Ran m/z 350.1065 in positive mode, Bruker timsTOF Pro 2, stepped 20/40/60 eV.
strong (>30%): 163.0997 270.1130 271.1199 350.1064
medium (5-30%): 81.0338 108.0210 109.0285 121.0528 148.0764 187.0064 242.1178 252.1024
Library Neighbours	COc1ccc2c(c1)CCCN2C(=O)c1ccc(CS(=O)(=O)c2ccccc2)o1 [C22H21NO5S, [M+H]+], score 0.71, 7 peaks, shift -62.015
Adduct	[M+H]+
Candidate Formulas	C17H19NO5S (+2.4 ppm), C13H21FN3O3PS (-9.5 ppm), C13H20F5NS2 (+10.0 ppm); 86 CHNOPSFCl formulas within 10 ppm
Formula	C17H19NO5S
Precursor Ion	C17H20NO5S+
Rdbe	9
Smiles	CC1(C)Cc2cccc(NC(=O)c3ccc(CS(C)(=O)=O)o3)c2O1
